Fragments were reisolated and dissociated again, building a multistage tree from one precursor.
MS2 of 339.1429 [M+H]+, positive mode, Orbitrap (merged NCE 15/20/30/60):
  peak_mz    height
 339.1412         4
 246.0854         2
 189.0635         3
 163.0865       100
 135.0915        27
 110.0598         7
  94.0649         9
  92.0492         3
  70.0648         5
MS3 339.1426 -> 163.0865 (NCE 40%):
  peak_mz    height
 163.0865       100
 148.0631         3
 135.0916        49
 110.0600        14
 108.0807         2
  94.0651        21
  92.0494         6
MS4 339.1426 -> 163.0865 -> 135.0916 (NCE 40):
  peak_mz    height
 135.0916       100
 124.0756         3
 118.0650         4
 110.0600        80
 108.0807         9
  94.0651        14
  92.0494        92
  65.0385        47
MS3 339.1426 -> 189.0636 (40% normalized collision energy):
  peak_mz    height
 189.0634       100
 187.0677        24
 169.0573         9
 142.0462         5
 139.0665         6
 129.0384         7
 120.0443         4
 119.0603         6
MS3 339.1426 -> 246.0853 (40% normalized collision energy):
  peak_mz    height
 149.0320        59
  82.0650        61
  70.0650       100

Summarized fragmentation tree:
C16H18F3N4O+ -(C7H7F3N2)-> C9H11N2O+ -(CO)-> C8H11N2+
C16H18F3N4O+ -(C8H10N2O)-> C8H8F3N2+
C16H18F3N4O+ -(C6H7N)-> C10H11F3N3O+
FORMULA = C16H17F3N4O
SMILES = Cc1cccc(N(C)C(=O)Cn2nc(C(F)(F)F)c3c2CCC3)n1
